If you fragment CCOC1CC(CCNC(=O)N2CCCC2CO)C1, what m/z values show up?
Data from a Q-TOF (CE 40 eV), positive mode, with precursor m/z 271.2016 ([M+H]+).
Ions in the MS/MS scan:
BIG PEAKS (>30%) at m/z 84.0812 [C5H10N+] 102.0922 [C5H12NO+] 128.0712 [C6H10NO2+].
MID-SIZE PEAKS (5-30%) at m/z 67.0547 [C5H7+] 81.0701 [C6H9+] 85.0651 [C5H9O+].
SMALL PEAKS (<5%) at m/z 79.0546 [C6H7+] 82.0654 [C5H8N+] 100.0761 [C5H10NO+] 111.0447 [C6H7O2+].
Collision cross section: 162.0
